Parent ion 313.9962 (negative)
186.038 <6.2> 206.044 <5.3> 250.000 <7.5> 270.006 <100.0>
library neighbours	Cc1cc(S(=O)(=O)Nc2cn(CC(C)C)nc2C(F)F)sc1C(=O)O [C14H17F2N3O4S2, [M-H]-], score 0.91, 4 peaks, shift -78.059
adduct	[M-H]-
formula	C12H10FNO4S2
neutral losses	CO2 (carbon dioxide) to 270.006
smiles	Cc1ccc(F)c(NS(=O)(=O)c2ccsc2)c1C(=O)O
instrument	Orbitrap ID-X
collision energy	NCE 30%
